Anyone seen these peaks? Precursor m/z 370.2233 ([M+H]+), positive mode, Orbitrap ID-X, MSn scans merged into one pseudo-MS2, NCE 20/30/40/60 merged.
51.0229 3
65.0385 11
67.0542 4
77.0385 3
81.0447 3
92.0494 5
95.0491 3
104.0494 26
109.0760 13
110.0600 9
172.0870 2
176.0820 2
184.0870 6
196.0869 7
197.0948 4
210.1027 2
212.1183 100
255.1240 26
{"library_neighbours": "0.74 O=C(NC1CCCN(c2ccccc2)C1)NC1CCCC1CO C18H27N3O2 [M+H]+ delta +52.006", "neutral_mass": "369.2165", "formula": "C20H27N5O2", "smiles": "CN(C(=O)N1CCC(c2nc(-c3ccccc3)n[nH]2)CC1)C1CCOCC1"}
